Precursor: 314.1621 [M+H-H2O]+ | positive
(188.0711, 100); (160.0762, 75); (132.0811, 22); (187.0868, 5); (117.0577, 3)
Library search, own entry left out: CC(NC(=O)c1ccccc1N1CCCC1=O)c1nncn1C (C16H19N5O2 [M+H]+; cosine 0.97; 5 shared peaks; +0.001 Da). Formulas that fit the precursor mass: C11H24F3N5OS (+0.1 ppm), C16H21N5O3 (+2.9 ppm), C12H25F3N3O2P (+5.3 ppm), C21H21N3O (-9.3 ppm); 34 CHNOPSFCl formulas within 10 ppm. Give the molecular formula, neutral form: C16H21N5O3. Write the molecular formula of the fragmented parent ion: C16H20N5O2+. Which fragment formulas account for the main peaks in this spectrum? 188.0711 C11H10NO2+; 187.0868 C11H11N2O+; 160.0762 C10H10NO+; 132.0811 C9H10N+. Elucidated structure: c1cnc(CNC(C)=O)cc1OC1CCN(Cc2noc(C)n2)C1. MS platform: Bruker timsTOF Pro 2. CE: 40 eV. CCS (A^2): 168.2.
